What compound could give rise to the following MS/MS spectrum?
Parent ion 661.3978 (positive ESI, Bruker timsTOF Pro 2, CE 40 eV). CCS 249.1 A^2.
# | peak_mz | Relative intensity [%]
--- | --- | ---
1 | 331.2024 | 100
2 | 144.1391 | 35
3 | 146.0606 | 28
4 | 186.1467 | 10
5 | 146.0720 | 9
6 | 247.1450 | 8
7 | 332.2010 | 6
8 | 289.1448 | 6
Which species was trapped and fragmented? [2M+H]+. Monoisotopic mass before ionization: 330.1943. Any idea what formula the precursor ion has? C38H53N4O6+. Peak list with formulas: 331.2024 C19H27N2O3+; 247.1450 C14H19N2O2+; 146.0606 C9H8NO+; 144.1391 C8H18NO+. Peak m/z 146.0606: C9H8NO+. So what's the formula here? C19H26N2O3. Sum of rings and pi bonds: 8. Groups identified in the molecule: amide, lactam, benzene ring. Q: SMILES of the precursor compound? CC(C)N(C(=O)CC1CC(=O)Nc2ccccc21)C1CCOCC1.
